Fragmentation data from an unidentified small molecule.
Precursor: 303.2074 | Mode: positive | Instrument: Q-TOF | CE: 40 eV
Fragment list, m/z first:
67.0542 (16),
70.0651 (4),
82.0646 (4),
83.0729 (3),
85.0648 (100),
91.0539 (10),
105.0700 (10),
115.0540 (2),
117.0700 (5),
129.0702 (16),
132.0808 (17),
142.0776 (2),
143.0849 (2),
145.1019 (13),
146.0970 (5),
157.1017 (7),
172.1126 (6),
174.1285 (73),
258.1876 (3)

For [M+H]+ the neutral molecule weighs 303.2074 - 1.0073 = 302.2001.
10 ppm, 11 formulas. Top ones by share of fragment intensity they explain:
C15H27FN2O3 -1.5 ppm, 44%
C18H26N2O2 +2.3 ppm, 100%
C16H31O3P -3.2 ppm, 39%
C11H23FN8O +7.4 ppm, 79%
C15H30N2O2S -8.9 ppm, 44%
C11H23FN8O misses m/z 258.1876; C18H26N2O2 gets it as C17H24NO+.
The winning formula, C18H26N2O2, shows a +2.3 ppm deviation and RDBE 7.
Explaining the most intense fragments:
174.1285 C12H16N+, loss of C6H11NO2
157.1017 C12H13+, loss of C6H14N2O2
145.1019 C11H13+, loss of C7H14N2O2
132.0808 C9H10N+, loss of C9H17NO2
129.0702 C10H9+, loss of C8H18N2O2
105.0700 C8H9+, loss of C10H18N2O2
91.0539 C7H7+, loss of C11H20N2O2
85.0648 C5H9O+, loss of C13H18N2O
67.0542 C5H7+, loss of C13H20N2O2
Substructure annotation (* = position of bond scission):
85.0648 *C1CCCCO1
Confirmed: NCC1(c2ccccc2)CCN(C(=O)C2CCCCO2)CC1 (C18H26N2O2).
